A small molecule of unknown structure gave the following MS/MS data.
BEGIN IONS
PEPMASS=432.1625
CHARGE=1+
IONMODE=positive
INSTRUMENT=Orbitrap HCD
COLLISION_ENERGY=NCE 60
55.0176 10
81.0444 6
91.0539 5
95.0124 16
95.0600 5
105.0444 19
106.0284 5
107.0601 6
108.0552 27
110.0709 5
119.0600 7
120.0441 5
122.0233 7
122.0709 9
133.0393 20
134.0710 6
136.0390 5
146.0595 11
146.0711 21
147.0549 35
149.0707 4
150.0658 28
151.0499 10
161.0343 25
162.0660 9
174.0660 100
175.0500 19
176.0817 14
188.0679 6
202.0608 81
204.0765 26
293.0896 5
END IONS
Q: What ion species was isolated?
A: [M+H]+
Q: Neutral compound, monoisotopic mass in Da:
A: 431.1569
Q: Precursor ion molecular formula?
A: C21H21F3N5O2+
Q: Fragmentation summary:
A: 204.0765 C10H10N3O2+, 202.0608 C10H8N3O2+, 174.0660 C9H8N3O+, 161.0343 C8H5N2O2+, 147.0549 C8H7N2O+, 146.0711 C8H8N3+, 133.0393 C7H5N2O+, 105.0444 C6H5N2+
Q: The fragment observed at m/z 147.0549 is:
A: C8H7N2O+
Q: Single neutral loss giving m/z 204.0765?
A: C11H11F3N2
Q: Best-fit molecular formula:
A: C21H20F3N5O2
Q: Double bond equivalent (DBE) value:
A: 13
Q: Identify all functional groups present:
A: amide; aniline nitrogen; benzene ring; pyridine; piperazine; pyrazole; trifluoromethyl
Q: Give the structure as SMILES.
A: Cn1cc(-n2cc(C(=O)N3CCN(c4cccc(C(F)(F)F)c4)CC3)ccc2=O)cn1
